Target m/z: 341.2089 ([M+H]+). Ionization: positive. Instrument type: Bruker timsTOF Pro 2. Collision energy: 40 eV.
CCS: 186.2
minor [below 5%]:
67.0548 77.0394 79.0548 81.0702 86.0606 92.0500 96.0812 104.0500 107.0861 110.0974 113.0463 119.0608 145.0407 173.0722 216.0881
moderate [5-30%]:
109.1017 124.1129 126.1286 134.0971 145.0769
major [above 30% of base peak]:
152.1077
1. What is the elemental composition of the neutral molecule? C18H24N6O
2. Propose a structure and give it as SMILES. CC(NC(=O)N1CCCC2CCCC21)c1nnnn1-c1ccccc1
